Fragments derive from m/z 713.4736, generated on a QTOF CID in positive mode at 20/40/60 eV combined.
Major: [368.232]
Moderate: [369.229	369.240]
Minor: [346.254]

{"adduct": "[2M+Na]+", "formula": "C20H31N3O2", "fragments": "368.232 C20H31N3NaO2+"}
